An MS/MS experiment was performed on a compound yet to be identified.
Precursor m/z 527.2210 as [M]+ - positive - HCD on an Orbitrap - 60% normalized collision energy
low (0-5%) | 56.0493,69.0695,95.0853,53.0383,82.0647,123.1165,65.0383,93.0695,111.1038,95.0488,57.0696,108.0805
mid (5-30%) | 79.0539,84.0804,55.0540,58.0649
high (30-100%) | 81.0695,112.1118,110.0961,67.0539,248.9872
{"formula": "C30H37Cl2N2O2+", "smiles": "CC[N+]1(CC2=CCCCCCC2)CCC(NC(=O)C2c3cc(Cl)ccc3Oc3ccc(Cl)cc32)CC1"}
